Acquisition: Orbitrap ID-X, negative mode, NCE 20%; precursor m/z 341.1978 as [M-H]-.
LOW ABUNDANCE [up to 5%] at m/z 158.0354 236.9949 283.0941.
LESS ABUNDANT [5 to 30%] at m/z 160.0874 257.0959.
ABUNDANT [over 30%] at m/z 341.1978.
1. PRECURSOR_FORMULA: C19H25N4O2-
2. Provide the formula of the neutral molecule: C19H26N4O2
3. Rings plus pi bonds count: 9
4. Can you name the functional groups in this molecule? urea; benzene ring; pyrrolidine; pyrazole
5. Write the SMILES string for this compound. C1CCC(C2CCOCC2)N1C(=O)Nc1ccc2cnn(CC)c2c1
